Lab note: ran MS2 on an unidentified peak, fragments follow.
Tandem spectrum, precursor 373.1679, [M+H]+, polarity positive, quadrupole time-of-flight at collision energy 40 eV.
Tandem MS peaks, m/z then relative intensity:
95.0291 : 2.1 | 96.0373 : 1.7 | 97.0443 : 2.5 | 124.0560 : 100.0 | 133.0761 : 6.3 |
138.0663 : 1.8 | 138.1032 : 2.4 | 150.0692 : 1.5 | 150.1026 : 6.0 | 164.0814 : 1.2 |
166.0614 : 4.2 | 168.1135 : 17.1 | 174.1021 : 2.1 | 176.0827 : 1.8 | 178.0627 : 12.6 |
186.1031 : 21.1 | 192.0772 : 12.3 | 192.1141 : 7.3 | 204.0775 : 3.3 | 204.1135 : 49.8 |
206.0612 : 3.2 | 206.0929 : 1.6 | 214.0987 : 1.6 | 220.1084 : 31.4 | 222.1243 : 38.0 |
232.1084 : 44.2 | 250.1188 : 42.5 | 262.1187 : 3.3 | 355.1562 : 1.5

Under [M+H]+, neutral M equals 373.1679 - 1.0073 = 372.1606 Da.
Elemental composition C19H21FN4O3 (+2.3 ppm, RDBE 11), picked from 82 formulas within 10 ppm.
Identify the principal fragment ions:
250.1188 C12H16N3O3+, loss of C7H6FN
232.1084 C12H14N3O2+, loss of C7H8FNO
222.1243 C11H16N3O2+, loss of C8H6FNO
220.1084 C11H14N3O2+, loss of C8H8FNO
204.1135 C11H14N3O+, loss of C8H8FNO2
186.1031 C11H12N3+, loss of C8H10FNO3
124.0560 C7H7FN+, loss of C12H15N3O3
Structural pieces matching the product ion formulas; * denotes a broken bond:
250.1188 *C(=O)CC(*)C(=O)Nc1cc(C2CCOCC2)[nH]n1
232.1084 *CC(C*)C(=O)Nc1cc(C2CCOCC2)[nH]n1
124.0560 *CN(*)c1ccc(F)cc1
Spectrum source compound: O=C(Nc1cc(C2CCOCC2)[nH]n1)C1CC(=O)N(c2ccc(F)cc2)C1, C19H21FN4O3.
